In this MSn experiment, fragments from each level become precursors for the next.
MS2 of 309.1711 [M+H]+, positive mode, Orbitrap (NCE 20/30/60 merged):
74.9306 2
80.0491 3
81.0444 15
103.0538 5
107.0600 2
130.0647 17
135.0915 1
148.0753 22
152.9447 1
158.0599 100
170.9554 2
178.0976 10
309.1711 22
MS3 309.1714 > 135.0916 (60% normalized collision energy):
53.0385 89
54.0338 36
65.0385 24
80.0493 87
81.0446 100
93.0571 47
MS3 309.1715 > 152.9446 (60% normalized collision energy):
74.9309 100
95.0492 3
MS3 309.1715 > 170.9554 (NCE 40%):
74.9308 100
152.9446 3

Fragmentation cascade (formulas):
C18H21N4O+ -(C10H10N2O)-> C8H11N2+
Question: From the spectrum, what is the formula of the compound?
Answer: C18H20N4O
Question: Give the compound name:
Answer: 1-methyl-4-[3-(1H-pyrazol-4-yl)piperidine-1-carbonyl]-1H-indole
Question: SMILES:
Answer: Cn1ccc2c(C(=O)N3CCCC(c4cn[nH]c4)C3)cccc21
